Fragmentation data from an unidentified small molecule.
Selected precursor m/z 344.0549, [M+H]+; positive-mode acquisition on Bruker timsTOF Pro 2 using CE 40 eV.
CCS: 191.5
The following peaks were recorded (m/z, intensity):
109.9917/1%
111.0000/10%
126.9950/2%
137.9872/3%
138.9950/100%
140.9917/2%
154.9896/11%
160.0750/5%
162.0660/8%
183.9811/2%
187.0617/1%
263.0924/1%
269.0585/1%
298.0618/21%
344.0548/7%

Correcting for [M+H]+, the parent compound comes out at 344.0549 - 1.0073 = 343.0476 Da.
The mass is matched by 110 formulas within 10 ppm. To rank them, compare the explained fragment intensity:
C12H13N3O7S +0.6 ppm, 100%
C12H11ClFN5O4 -2.1 ppm, 100%
C11H14ClF3N3O2P +3.5 ppm, 100%
C10H7F2N7O5 -0.1 ppm, 99%
C15H10ClN5O3 +1.2 ppm, 99%
While C15H10ClN5O3 and C12H13N3O7S explain an equal share of the peaks, the assignment goes to C15H10ClN5O3 (+1.2 ppm, RDBE 13).
Assign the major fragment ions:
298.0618 C15H11ClN4O+, loss of a nitro radical (NO2)
138.9950 C7H4ClO+, loss of C8H7N5O2
111.0000 C6H4Cl+, loss of C9H7N5O3
Likely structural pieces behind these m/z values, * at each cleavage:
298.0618 *c1cc(Cl)cc(C(=O)Nc2ccc(-c3nnc[nH]3)cc2)c1
138.9950 *C(=O)c1cc(*)cc(Cl)c1
111.0000 *c1cc(*)cc(Cl)c1
These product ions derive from [N+](=O)([O-])c1cc(Cl)cc(C(=O)Nc2ccc(-c3nnc[nH]3)cc2)c1, molecular formula C15H10ClN5O3.
